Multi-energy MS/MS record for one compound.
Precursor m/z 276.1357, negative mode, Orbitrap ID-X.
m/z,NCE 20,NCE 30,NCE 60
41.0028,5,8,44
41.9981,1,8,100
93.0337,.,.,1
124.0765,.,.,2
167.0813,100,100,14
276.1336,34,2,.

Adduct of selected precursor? [M-H]-
Empirical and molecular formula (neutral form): C14H19N3O3
Putative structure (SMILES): NC(=O)C1(NC(=O)c2cc(C3CC3)no2)CCCCC1
